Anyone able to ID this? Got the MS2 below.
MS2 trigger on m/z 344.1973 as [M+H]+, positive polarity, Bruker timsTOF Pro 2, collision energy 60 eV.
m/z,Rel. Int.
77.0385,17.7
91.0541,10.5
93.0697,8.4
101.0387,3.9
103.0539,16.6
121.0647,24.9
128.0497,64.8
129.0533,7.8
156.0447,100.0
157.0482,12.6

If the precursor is [M+H]+, then M = 344.1973 - 1.0073 = 343.1900 Da.
How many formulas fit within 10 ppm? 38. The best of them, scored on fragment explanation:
C19H25N3O3 +1.3 ppm, 100%
C17H22FN7 -6.0 ppm, 92%
C19H25F4N -6.7 ppm, 59%
C15H21N9O +9.1 ppm, 95%
The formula C19H25N3O3 best accounts for the observed fragments, at +1.3 ppm and RDBE 9.
Diagnostic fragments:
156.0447 C10H6NO+, loss of C9H20N2O2
128.0497 C9H6N+, loss of C10H20N2O3
121.0647 C8H9O+, loss of C11H17N3O2
103.0539 C8H7+, loss of C11H19N3O3
77.0385 C6H5+, loss of C13H21N3O3; phenyl
For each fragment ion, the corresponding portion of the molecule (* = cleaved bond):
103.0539 *CCc1ccc(*)cc1
77.0385 *c1ccc(*)cc1
What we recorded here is 5,6-dimethyl-N-{2-[4-(2-methylpropoxy)phenyl]ethyl}-3-oxo-2,3-dihydropyridazine-4-carboxamide, with formula C19H25N3O3 and SMILES Cc1n[nH]c(=O)c(C(=O)NCCc2ccc(OCC(C)C)cc2)c1C.
